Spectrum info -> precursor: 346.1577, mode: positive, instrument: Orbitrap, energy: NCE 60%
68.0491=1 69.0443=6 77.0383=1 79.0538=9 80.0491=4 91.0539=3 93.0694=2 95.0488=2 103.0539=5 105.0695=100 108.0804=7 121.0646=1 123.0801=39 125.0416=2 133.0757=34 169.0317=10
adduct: [M+H]+
candidate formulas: C15H21F2N3O4 (+1.2 ppm), C18H23N3O2S (-2.0 ppm), C19H24NO3P (+3.0 ppm), C26H19N (-3.8 ppm); 31 CHNOPSFCl formulas within 5 ppm
formula: C18H23N3O2S
smiles: Cc1ccc(S(=O)(=O)N2C3CCC2CC(n2ccnc2)C3)c(C)c1
